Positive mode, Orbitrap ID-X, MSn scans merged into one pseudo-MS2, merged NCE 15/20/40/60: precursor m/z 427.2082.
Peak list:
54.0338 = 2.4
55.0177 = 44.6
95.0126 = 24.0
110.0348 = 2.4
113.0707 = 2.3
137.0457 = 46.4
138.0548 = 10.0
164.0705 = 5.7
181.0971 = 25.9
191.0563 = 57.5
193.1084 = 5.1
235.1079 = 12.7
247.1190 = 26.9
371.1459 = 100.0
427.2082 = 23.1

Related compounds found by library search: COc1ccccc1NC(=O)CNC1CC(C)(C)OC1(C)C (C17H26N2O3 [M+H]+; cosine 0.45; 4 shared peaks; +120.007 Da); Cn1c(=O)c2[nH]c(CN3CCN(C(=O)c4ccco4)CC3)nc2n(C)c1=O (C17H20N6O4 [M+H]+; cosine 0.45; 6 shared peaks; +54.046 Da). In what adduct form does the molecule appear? [M+H]+. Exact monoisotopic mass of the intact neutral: 426.2016. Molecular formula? C21H26N6O4. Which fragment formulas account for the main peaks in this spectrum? 371.1459 C17H19N6O4+, 247.1190 C12H15N4O2+, 191.0563 C8H7N4O2+, 137.0457 C5H5N4O+, 55.0177 C3H3O+. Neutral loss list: C4H8 (butene) to 371.1459. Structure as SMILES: c1ccoc1C(=O)N1CCN(C(=O)CCn2cnc3c(cnn3C(C)(C)C)c2=O)CC1.
